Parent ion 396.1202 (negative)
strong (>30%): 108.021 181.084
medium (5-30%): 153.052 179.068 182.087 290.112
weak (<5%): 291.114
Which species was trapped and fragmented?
[M-H]-
Neutral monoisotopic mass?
397.1272
Anyone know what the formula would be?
C18H21F2N3O3S
Peak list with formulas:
181.084 C11H11F2-, 179.068 C11H9F2-, 153.052 C9H7F2-, 108.021 C4H2N3O-
Functional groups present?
amide; sulfone; benzene ring; pyrazole; aryl fluoride
Annotation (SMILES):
CS(=O)(=O)CCn1ccc(NC(=O)C2(c3cc(F)cc(F)c3)CCCC2)n1
Instrument:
Bruker timsTOF Pro 2
Collision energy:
40 eV
CCS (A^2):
193.2
